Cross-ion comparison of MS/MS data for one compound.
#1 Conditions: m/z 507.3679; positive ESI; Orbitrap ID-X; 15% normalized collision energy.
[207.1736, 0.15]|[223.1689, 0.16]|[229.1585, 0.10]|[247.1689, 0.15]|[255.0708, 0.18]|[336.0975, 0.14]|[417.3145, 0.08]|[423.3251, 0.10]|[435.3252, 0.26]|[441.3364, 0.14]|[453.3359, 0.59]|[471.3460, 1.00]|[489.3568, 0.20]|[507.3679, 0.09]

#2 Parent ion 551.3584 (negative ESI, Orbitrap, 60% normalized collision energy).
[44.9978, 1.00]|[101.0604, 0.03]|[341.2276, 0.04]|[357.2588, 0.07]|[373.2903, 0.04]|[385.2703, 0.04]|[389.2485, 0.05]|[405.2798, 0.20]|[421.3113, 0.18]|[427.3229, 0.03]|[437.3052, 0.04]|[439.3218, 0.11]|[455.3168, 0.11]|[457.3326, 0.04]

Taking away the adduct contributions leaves 506.3606 from 507.3679 as [M+H]+; 506.3602 from 551.3584 as [M+HCOO]-.
Question: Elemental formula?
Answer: C30H50O6
Question: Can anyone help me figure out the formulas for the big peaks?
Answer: from the [M+HCOO]- precursor, 457.3326 C29H45O4-; 455.3168 C29H43O4-; 439.3218 C29H43O3-; 421.3113 C29H41O2-; 405.2798 C28H37O2-
Question: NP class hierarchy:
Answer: Terpenoids; Triterpenoids; Oleanane triterpenoids
Question: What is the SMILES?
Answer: CC1(C)CC2C3=CCC4C5(C)CCC(O)C(C)(CO)C5CCC4(C)C3(C)CC(O)C2(CO)C(O)C1O
Question: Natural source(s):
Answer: Gymnema sylvestre, Camellia sasanqua, Camellia oleifera, Aesculus indica and 2 more
